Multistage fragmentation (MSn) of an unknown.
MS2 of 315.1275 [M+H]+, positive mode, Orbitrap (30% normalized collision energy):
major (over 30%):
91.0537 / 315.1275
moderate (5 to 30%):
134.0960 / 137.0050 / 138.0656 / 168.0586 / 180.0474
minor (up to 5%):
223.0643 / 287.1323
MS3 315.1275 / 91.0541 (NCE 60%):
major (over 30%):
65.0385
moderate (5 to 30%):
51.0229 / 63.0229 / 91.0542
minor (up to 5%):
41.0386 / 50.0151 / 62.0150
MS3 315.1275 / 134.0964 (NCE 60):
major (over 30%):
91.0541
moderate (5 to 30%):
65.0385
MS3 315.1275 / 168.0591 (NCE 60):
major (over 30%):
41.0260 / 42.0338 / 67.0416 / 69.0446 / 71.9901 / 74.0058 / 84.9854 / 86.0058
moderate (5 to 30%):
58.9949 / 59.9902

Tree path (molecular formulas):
C16H19N4OS+, minus C9H12N4OS gives C7H7+
C16H19N4OS+, minus C7H7N3OS gives C9H12N+
C16H19N4OS+, minus C9H9NO gives C7H10N3S+
Question: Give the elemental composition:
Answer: C16H18N4OS
Question: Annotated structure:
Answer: O=C1CN(c2nnc(C3CC3)s2)CCN1Cc1ccccc1
